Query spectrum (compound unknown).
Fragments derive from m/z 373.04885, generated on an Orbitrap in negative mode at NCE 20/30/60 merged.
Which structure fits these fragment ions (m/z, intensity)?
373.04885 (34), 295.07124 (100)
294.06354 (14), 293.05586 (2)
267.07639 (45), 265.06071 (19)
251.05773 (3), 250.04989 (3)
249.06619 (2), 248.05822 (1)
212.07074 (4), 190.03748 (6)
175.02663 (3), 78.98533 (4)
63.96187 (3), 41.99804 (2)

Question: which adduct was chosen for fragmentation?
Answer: [M-H]-
Question: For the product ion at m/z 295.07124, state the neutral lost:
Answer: CH2O2S
Question: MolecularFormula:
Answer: C17H14N2O6S
Question: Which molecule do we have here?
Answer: Iguratimod
Question: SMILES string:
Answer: CS(=O)(=O)Nc1cc2occ(NC=O)c(=O)c2cc1Oc1ccccc1
